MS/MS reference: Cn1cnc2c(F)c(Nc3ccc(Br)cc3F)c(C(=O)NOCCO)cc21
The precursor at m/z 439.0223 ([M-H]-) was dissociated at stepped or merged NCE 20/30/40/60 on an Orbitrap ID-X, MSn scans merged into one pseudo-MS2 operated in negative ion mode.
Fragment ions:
> 30 %: 78.9185 [Br-]; 376.9839 [C15H8BrF2N4O-]; 439.0210 [C17H14BrF2N4O3-]
5–30 %: 133.0203; 161.0150; 336.9722 [C15H6BrN4O-]; 356.9773 [C15H7BrFN4O-]; 357.9855; 358.9941 [C15H9BrFN4O-]; 361.9605
≤ 5 %: 108.9961; 341.9528; 354.9619 [C15H5BrFN4O-]; 354.9813 [C15H8BrN4O2-]; 355.9700
